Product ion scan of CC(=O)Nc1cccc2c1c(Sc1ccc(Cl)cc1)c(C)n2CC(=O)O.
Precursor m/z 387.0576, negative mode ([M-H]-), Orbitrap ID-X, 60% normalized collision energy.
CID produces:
<pre>
> 286.0328 27
> 285.0249 13 C15H10ClN2S-
> 253.0524 5
> 231.0591 13 C12H11N2OS-
> 217.0436 7 C11H9N2OS-
> 189.0488 8 C10H9N2S-
> 175.0331 5
> 142.9725 100 C6H4ClS-
</pre>
